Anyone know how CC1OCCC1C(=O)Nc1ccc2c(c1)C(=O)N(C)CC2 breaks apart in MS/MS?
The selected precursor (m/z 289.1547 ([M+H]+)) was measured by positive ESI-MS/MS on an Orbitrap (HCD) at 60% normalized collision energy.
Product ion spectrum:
mz	norm. int.	Ion
69.0332	46.3	C4H5O+
104.0492	25.3	C7H6N+
120.0806	100.0	C8H10N+
128.0493	16.8	C9H6N+
132.0443	94.6	C8H6NO+
132.0806	49.0	C9H10N+
146.0600	57.4	C9H8NO+
160.0757	51.0	C10H10NO+
